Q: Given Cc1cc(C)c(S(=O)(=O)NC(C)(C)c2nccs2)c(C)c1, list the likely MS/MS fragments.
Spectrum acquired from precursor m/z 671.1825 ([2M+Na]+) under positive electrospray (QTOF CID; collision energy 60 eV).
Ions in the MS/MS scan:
| m/z | rel. int. |
|---|---|
| 347.0860 | 999 |
| 262.0872 | 609 |
| 222.0566 | 391 |
| 223.0557 | 46 |
| 126.0393 | 38 |
| 149.0162 | 30 |
Collision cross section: 251.1
